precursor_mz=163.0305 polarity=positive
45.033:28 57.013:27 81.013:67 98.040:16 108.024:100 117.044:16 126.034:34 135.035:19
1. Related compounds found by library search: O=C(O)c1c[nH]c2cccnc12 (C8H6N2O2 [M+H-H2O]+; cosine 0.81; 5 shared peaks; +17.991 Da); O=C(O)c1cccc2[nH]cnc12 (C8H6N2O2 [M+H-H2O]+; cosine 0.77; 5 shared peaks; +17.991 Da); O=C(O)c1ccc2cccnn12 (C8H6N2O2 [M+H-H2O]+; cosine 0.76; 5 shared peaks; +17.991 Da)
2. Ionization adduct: [M+H-H2O]+
3. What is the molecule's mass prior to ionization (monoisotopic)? 180.0335
4. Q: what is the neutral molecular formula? C8H5FN2O2
5. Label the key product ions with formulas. 135.035 C7H4FN2+
6. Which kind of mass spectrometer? Orbitrap ID-X
7. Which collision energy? NCE 60%
